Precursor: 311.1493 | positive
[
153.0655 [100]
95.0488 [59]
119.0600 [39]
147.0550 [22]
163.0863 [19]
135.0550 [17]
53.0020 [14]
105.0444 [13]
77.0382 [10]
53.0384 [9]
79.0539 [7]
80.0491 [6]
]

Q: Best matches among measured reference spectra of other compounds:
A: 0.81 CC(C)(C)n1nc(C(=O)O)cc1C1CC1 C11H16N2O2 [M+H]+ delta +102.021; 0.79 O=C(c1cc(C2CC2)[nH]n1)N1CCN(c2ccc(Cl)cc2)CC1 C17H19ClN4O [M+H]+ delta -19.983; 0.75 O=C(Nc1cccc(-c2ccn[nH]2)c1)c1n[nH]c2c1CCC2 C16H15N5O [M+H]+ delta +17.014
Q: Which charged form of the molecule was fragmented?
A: [M+H]+
Q: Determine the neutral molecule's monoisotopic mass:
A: 310.1430
Q: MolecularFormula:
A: C17H18N4O2
Q: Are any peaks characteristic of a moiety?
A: 77.0382 = phenyl
Q: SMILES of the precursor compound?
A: C(=O)(c1cc(C2CC2)nn1CC)N1CC(=O)Nc2ccccc21
Q: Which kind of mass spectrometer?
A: Orbitrap ID-X
Q: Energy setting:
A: 60% (normalized)
